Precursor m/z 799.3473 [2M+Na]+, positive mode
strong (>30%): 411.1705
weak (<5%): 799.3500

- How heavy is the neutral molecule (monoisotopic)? 388.1787
- What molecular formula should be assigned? C24H24N2O3
- Total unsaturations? 14
- Instrument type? Bruker timsTOF Pro 2
- CE: 20 eV
- Collision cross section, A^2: 276.0
